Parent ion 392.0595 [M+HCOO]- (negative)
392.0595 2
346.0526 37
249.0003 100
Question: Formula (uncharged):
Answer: C14H16Cl2FN3O2
Question: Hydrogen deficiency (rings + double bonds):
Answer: 7
Question: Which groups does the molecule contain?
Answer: lactam; urea; benzene ring; aryl fluoride; aryl chloride
Question: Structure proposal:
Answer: CC(NC(=O)NC1CC(=O)N(C)C1)c1cc(F)c(Cl)cc1Cl
Question: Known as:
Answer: 1-[1-(2,4-dichloro-5-fluorophenyl)ethyl]-3-[(3S)-1-methyl-5-oxopyrrolidin-3-yl]urea
Question: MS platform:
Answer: Bruker timsTOF Pro 2
Question: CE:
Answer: 20 eV
Question: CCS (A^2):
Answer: 200.4
